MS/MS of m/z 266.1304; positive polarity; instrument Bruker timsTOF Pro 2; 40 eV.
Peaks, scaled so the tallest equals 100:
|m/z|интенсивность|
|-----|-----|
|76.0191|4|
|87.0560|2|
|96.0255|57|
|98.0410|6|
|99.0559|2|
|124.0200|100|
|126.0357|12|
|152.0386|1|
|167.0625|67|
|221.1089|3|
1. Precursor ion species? [M+H]+
2. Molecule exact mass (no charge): 265.1227
3. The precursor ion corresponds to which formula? C13H17FN3O2+
4. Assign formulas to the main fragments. 167.0625 C8H8FN2O+, 124.0200 C6H3FNO+, 96.0255 C5H3FN+
5. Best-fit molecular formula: C13H16FN3O2
6. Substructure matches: amide, lactam, pyridine, piperazine, aryl fluoride
7. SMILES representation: CCCC1C(=O)NCCN1C(=O)c1cncc(F)c1
